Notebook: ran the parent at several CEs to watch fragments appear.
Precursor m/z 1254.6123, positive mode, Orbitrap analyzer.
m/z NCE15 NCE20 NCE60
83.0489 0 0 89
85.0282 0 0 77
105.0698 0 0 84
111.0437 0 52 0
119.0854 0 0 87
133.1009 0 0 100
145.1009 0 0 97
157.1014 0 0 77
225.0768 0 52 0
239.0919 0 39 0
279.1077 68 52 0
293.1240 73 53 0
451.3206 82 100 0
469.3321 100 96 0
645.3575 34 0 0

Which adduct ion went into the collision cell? [M+NH4]+
Based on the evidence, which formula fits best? C58H92O28
NP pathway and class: Terpenoids / Triterpenoids / Oleanane triterpenoids
Please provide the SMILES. C1CC2(C)C(=CCC3C4(C)CC(O)C(OC5OC(C(=O)O)C(O)C(O)C5O)C(C)(CO)C4C(O)CC32C)C2CC(C)(C)CCC12C(=O)OC1OCC(O)C(O)C1OC1OC(C)C(OC2OCC(O)C(OC3OC(C)C(O)C(O)C3O)C2O)C(O)C1O
What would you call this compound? Butyroside C
